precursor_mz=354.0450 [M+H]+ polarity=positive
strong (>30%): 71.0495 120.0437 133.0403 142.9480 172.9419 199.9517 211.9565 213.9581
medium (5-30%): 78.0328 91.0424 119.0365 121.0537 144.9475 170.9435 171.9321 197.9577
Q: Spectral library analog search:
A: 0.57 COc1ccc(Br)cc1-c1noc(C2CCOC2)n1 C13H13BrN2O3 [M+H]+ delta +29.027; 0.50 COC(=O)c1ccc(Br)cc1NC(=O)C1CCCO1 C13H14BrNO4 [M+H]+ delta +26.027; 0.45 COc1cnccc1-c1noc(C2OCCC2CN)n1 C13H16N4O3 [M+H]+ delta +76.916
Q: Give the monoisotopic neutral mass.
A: 353.0375
Q: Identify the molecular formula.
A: C14H16BrN3O3
Q: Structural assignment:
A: O(C)c1ccc(Br)cc1-c1noc(C2OCCC2CN)n1
Q: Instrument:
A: Bruker timsTOF Pro 2
Q: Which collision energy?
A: 60 eV
Q: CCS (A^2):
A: 175.2
